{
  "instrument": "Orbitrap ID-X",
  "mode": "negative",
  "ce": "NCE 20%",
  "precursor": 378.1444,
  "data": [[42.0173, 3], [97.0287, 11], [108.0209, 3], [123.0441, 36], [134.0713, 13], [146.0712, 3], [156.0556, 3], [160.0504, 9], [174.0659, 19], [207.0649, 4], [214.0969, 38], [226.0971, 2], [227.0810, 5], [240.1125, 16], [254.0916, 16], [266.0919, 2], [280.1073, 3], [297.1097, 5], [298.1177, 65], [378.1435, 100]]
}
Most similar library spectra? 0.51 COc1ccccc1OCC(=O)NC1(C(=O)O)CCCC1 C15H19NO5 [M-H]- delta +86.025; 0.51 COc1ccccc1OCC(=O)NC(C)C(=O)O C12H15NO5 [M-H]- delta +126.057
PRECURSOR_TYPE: [M-H]-
Suggest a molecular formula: C21H21N3O4
How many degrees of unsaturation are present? 13
Write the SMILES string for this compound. COc1ccccc1OCC(=O)Nc1c(C#N)c(C)c(C)n1Cc1ccco1
